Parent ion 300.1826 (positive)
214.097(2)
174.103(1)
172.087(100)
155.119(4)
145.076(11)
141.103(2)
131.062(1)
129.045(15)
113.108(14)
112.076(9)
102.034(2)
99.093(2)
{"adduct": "[M+H]+", "candidate_formulas": "C16H21N5O (+2.4 ppm), C11H27FN3O3P (-7.0 ppm), C12H27ClFN3O2 (-7.6 ppm), C13H25N5OS (-8.9 ppm); 16 CHNOPSFCl formulas within 10 ppm", "formula": "C16H21N5O", "smiles": "CC(=O)N1CCN(CCNc2cnc3ccccc3n2)CC1", "instrument": "Bruker timsTOF Pro 2", "collision_energy": "40 eV", "ccs": "169.2"}
